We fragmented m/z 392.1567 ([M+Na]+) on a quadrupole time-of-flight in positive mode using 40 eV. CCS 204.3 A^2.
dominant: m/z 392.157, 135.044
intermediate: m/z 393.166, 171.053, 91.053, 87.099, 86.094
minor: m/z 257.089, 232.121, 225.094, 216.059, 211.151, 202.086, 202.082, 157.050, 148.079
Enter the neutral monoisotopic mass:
369.1689
Top-ranked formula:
C20H23N3O4
Which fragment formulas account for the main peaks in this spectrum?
257.089 C12H14N2NaO3+, 171.053 C8H8N2NaO+, 135.044 C8H7O2+, 91.053 C7H7+
Note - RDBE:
11
Which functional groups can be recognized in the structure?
amide; tertiary amine; benzene ring
Proposed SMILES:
CCN(CC(=O)Nc1ccccc1)CC(=O)Nc1ccc2c(c1)OCCO2
